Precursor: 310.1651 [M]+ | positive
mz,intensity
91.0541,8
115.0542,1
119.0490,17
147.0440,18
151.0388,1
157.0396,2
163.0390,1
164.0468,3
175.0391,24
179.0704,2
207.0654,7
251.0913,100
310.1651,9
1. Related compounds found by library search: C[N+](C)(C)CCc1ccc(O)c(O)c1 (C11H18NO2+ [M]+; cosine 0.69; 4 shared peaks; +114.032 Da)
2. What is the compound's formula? C16H24NO5+
3. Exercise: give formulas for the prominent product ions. 251.0913 C13H15O5+; 207.0654 C11H11O4+; 175.0391 C10H7O3+; 147.0440 C9H7O2+; 119.0490 C8H7O+; 91.0541 C7H7+
4. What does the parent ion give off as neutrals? C3H9N (trimethylamine) to 251.0913
5. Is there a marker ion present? 147.0440 = coumaroyl acylium, 91.0541 = benzyl/tropylium
6. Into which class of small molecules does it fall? Cinnamic acids and derivatives / Hydroxycinnamic acids and derivatives
7. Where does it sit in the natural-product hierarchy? Shikimates and Phenylpropanoids / Phenylpropanoids (C6-C3) / Cinnamic acids and derivatives
8. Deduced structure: COc1cc(C=CC(=O)OCC[N+](C)(C)C)cc(OC)c1O
9. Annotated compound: sinapine iodide
10. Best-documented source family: Brassicaceae
11. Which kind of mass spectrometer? Orbitrap ID-X
12. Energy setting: NCE 20/30/60 merged
